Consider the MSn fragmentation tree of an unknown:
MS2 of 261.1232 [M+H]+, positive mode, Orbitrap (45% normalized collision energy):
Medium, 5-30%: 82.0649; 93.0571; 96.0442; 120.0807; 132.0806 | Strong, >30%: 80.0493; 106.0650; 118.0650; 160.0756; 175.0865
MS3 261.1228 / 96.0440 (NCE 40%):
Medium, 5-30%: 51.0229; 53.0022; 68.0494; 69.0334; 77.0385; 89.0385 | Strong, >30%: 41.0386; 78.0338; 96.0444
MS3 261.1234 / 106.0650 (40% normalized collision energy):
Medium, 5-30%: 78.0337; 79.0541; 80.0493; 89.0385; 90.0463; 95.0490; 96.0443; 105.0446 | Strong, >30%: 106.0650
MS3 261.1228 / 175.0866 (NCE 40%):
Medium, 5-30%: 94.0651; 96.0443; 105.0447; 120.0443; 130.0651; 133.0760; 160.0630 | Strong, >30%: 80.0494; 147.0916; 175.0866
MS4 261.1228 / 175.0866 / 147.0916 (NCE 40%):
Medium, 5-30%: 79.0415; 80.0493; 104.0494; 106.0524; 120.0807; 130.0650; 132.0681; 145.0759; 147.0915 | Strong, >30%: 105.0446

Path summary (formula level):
C14H17N2O3+, minus C9H11NO2 gives C5H6NO+
C14H17N2O3+, minus C7H9NO3 gives C7H8N+
C14H17N2O3+, minus C4H6O2 gives C10H11N2O+, minus CO gives C9H11N2+
What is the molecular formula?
C14H16N2O3
Give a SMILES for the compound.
O=C(O)C1CCC(=O)N(C2CC2)C1c1ccncc1
